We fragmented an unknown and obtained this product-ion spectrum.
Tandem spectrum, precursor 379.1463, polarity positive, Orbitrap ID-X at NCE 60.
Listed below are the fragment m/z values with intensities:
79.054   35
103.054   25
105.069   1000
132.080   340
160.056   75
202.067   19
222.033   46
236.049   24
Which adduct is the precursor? [M+H]+
Deduce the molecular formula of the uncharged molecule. C19H20F2N2O4
Structural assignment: O=C(CC(NCCc1ccccc1)C(=O)O)Nc1ccc(OC(F)F)cc1
